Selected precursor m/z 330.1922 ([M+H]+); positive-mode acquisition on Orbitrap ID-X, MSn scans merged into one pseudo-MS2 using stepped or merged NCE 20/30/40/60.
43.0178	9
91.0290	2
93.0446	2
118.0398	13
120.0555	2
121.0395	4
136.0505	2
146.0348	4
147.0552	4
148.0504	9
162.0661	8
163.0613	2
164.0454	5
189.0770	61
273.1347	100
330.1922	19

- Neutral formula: C17H23N5O2
- Does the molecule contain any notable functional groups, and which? tertiary amine, pyridine, piperazine, pyrimidine
- Assigned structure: CN1CCN(c2ncc3c(=O)n(CC4CCCO4)ccc3n2)CC1
